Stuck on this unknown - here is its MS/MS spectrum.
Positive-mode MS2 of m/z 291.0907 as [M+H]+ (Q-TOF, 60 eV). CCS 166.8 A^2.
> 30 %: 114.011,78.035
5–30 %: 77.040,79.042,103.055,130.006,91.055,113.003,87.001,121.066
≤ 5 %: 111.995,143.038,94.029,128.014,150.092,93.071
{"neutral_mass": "290.0822", "fragments": "114.011 C5H5ClN+, 78.035 C5H4N+, 77.040 C6H5+", "diagnostic_ions": "91.055 = benzyl/tropylium; 77.040 = phenyl", "formula": "C15H15ClN2O2", "rdbe": "9", "smiles": "CC(c1cccc(O)c1)N(C)C(=O)c1ccncc1Cl", "name": "3-chloro-N-[1-(3-hydroxyphenyl)ethyl]-N-methylpyridine-4-carboxamide"}
